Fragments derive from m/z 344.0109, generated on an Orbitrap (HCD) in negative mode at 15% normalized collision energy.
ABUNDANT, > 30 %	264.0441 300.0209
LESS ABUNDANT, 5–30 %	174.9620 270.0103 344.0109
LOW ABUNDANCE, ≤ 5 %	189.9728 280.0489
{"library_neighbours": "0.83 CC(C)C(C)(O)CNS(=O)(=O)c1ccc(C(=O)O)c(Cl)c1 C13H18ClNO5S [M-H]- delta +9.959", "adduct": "[M-H]-", "neutral_mass": "345.0186", "candidate_formulas": "C9H16Cl2F3NO3S (+0.5 ppm), C14H8F4NO3P (+1.1 ppm), C12H12ClN3O5S (-1.3 ppm); 59 CHNOPSFCl formulas within 5 ppm", "formula": "C12H12ClN3O5S", "fragments": "300.0209 C11H11ClN3O3S-; 264.0441 C11H10N3O3S-; 174.9620 C6H4ClO2S-", "rdbe": "8", "smiles": "COc1cc(NS(=O)(=O)c2ccc(C(=O)O)c(Cl)c2)nn1C"}
